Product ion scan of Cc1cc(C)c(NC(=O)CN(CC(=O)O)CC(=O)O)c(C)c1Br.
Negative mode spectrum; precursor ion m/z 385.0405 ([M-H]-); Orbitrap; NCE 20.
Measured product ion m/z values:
100.0403  0.02 [C4H6NO2-]
128.0350  0.03 [C5H6NO3-]
172.0251  0.03 [C6H6NO5-]
212.0078  0.04 [C9H11BrN-]
295.0435  0.03 [C13H16BrN2O-]
297.0594  0.25 [C13H18BrN2O-]
307.0075  0.41 [C13H12BrN2O2-]
341.0489  0.30 [C14H18BrN2O3-]
367.0282  1.00 [C15H16BrN2O4-]
385.0388  0.73 [C15H18BrN2O5-]
